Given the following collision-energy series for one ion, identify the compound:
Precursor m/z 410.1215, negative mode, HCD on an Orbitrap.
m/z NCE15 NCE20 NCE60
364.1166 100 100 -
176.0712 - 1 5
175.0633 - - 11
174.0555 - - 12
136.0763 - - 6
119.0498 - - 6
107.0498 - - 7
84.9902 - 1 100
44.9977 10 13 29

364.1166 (C19H17F3NO3-) is most intense at low collision energy but is overtaken by 84.9902 (CF3O-) at high collision energy.
adduct	[M+HCOO]-
formula	C19H18F3NO3
smiles	C1(C(=O)N(C)Cc2cccc(O)c2)CC1c1ccccc1OC(F)(F)F
